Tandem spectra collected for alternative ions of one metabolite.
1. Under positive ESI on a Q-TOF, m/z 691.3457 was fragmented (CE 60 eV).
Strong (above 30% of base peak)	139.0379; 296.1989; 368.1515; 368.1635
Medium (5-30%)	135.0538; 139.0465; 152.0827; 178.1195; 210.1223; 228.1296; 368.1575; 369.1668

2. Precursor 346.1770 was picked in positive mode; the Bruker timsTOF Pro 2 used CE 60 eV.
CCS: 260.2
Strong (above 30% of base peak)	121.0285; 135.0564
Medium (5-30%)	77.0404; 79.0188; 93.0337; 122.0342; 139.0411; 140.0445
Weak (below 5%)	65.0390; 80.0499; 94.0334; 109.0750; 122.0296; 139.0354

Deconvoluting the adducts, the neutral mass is 345.1692 from 691.3457 as [2M+H]+; 345.1697 from 346.1770 as [M+H]+.
Elemental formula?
C18H23N3O4
Can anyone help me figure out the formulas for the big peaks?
from the [2M+H]+ precursor, 152.0827 C7H10N3O+; 139.0379 C7H7O3+; 135.0538 C7H7N2O+
2D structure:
Cc1oc(CNC(=O)c2cc(C3CC3)n(C(C)(C)C)n2)cc1C(=O)O
